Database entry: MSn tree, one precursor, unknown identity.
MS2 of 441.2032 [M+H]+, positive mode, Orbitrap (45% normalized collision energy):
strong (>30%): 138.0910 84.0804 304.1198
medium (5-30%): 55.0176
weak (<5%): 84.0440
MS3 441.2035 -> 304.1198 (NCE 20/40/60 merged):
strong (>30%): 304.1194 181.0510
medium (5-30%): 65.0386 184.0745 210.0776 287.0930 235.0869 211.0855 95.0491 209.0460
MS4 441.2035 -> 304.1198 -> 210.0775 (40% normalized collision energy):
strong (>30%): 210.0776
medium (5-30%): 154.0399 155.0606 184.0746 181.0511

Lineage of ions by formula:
C25H25N6O2+ -(C8H11NO)-> C17H14N5O+ -(C6H6O)-> C11H8N5+
{"formula": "C25H24N6O2", "smiles": "C=CC(=O)N1CCCC(n2nc(-c3ccc(Oc4ccccc4)cc3)c3c(N)ncnc32)C1", "name": "Ibrutinib"}
